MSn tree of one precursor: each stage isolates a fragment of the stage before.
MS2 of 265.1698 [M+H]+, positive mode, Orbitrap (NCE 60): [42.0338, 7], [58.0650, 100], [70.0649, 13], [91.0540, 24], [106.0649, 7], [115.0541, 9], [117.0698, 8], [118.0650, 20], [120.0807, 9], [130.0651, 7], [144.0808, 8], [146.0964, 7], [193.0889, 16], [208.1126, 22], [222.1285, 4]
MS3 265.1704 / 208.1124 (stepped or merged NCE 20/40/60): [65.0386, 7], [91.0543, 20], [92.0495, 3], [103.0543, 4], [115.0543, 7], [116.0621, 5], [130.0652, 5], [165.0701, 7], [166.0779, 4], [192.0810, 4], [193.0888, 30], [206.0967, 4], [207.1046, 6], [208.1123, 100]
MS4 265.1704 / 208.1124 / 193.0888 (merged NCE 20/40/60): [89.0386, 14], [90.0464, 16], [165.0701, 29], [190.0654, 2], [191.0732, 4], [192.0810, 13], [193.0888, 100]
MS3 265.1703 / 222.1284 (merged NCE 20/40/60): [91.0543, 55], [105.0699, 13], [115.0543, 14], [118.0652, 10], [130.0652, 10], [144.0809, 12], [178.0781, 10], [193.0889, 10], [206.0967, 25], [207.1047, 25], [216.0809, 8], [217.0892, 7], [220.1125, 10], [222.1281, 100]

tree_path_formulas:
C18H21N2+, minus C3H7N gives C15H14N+, minus CH3 gives C14H11N+
C18H21N2+, minus C2H5N gives C16H16N+
formula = C18H20N2
class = Dibenzazepines
smiles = CN1CCN2c3ccccc3Cc3ccccc3C2C1
name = mianserin
